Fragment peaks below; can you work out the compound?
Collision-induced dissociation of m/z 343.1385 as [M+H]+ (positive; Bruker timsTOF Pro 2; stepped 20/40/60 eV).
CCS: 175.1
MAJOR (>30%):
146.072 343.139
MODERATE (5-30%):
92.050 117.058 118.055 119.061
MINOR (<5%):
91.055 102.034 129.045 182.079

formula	C15H17F3N4O2
smiles	Cc1nn(CC(=O)N2CCOC(C(F)(F)F)C2C)c2ncccc12
